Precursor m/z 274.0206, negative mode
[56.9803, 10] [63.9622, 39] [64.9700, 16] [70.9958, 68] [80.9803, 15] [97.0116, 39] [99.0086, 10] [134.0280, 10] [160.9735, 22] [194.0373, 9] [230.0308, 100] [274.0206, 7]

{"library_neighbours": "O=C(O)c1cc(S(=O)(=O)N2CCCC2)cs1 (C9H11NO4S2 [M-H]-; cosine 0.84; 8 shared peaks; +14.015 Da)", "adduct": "[M-H]-", "formula": "C10H13NO4S2", "smiles": "Cc1cc(S(=O)(=O)N2CCCC2)sc1C(=O)O", "instrument": "Orbitrap ID-X, MSn scans merged into one pseudo-MS2", "collision_energy": "merged NCE 15/20/40/60"}
